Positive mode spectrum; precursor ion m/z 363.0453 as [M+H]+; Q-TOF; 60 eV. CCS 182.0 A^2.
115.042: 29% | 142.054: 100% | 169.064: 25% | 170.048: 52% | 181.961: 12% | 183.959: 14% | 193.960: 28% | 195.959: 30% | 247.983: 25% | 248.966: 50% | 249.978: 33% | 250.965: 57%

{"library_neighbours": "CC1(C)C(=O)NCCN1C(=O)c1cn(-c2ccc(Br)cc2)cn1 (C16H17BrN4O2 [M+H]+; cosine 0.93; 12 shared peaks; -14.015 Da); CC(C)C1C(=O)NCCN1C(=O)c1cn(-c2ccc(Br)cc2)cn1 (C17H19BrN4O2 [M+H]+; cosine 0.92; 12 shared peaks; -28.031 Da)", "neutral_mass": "362.0378", "formula": "C15H15BrN4O2", "precursor_ion": "C15H16BrN4O2+", "fragments": "249.978 C10H7BrN2O+, 248.966 C10H6BrN2O+, 247.983 C10H7BrN3+, 170.048 C10H6N2O+, 142.054 C9H6N2+", "smiles": "CC1C(=O)NCCN1C(=O)c1cn(-c2ccc(Br)cc2)cn1"}
